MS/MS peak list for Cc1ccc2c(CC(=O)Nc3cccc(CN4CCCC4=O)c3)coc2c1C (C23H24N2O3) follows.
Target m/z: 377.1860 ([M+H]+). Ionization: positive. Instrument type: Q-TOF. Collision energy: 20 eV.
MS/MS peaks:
159.081 ... 62
170.060 ... 260
171.067 ... 143
191.118 ... 107
250.123 ... 82
292.134 ... 999
359.175 ... 60
377.187 ... 983
